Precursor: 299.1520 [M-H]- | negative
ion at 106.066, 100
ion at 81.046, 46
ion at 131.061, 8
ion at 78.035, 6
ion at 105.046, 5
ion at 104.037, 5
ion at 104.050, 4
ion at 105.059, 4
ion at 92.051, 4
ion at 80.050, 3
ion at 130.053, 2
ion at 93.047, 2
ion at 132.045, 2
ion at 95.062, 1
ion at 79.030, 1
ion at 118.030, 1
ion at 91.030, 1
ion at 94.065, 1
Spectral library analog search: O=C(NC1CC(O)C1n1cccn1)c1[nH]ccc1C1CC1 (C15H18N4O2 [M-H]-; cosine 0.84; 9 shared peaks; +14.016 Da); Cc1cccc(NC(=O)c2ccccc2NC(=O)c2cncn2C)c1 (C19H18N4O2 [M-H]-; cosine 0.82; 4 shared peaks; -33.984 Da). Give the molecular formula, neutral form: C16H20N4O2. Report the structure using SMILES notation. Cc1cnn(C2C(O)CC2NC(=O)c2[nH]ccc2C2CC2)c1. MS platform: Bruker timsTOF Pro 2. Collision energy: 60 eV. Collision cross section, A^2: 173.4.
